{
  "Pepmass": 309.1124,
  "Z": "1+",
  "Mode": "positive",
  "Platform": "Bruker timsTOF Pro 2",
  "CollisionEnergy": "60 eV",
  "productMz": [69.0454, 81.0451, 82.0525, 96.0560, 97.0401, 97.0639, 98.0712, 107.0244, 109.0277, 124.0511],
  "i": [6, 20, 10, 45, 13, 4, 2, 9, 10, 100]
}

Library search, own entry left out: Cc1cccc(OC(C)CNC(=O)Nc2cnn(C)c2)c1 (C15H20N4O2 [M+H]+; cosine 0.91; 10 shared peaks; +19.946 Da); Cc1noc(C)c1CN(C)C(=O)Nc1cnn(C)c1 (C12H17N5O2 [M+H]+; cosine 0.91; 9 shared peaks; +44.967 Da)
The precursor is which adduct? [M+H]+
Molecule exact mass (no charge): 308.1040
Candidate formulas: C14H17ClN4O2 (+3.6 ppm), C7H19F3N6S2 (-4.4 ppm), C12H13FN6O3 (+5.9 ppm), C13H21ClO6 (+8.0 ppm); 52 CHNOPSFCl formulas within 10 ppm
Formula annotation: C14H17ClN4O2
Rings/DBs: 8
Proposed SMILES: CC(CNC(=O)Nc1cnn(C)c1)Oc1ccccc1Cl
